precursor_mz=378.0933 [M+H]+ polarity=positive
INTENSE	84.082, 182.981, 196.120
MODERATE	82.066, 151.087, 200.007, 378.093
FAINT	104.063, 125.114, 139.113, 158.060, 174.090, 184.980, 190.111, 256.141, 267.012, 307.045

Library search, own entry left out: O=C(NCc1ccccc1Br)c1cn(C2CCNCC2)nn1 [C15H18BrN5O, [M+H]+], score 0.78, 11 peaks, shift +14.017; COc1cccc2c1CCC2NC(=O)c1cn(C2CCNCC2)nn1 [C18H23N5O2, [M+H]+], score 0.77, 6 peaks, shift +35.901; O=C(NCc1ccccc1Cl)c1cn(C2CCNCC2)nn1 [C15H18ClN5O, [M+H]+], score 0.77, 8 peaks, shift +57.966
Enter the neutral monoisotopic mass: 377.0851
MolecularFormula: C16H20BrN5O
Which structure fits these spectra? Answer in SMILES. CC(NC(=O)c1cn(C2CCNCC2)nn1)c1ccccc1Br
Instrument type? Bruker timsTOF Pro 2
Energy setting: 20 eV
CCS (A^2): 193.7
